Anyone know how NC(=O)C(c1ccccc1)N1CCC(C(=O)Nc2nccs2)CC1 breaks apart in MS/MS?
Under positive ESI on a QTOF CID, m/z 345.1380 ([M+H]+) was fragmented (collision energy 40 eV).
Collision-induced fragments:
mass_to_charge: 200.1080 ab: 100 | mass_to_charge: 106.0660 ab: 80 | mass_to_charge: 300.1176 ab: 60 | mass_to_charge: 134.0608 ab: 39 | mass_to_charge: 245.1295 ab: 18 | mass_to_charge: 112.0766 ab: 18 | mass_to_charge: 172.1128 ab: 14 | mass_to_charge: 217.1341 ab: 11 | mass_to_charge: 101.0177 ab: 8 | mass_to_charge: 79.0555 ab: 8 | mass_to_charge: 195.0593 ab: 6 | mass_to_charge: 110.0613 ab: 4.
Ion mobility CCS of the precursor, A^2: 176.4
